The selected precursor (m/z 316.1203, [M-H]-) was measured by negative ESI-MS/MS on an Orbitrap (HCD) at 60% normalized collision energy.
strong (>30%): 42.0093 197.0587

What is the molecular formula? C18H15N5O. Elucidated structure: Cc1ccc(-c2oncc2-c2nnnn2-c2ccc(C)cc2)cc1.
